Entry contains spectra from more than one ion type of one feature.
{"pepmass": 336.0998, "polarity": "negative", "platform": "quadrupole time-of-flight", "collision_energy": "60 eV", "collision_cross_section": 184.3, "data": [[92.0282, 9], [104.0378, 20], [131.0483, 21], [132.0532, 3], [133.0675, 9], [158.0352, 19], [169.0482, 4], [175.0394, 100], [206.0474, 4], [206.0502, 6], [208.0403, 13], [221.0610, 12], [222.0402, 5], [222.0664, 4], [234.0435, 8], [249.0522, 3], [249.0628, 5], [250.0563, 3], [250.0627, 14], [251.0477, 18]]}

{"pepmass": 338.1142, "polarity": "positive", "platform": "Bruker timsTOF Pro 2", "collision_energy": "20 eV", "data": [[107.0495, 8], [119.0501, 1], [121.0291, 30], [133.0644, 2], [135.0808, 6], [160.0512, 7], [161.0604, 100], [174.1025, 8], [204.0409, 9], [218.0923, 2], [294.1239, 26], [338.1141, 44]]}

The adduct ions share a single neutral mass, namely 337.1071 from 336.0998 as [M-H]-, 337.1069 from 338.1142 as [M+H]+.
Which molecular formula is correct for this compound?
C18H15N3O4
Main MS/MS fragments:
from the [M-H]- precursor, 250.0627 C14H8N3O2-; 208.0403 C13H6NO2-; 158.0352 C8H4N3O-; 133.0675 C9H9O-
Best-matching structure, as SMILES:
C=CCOc1ccc(C(=O)Nc2cccc(-c3noc(=O)[nH]3)c2)cc1
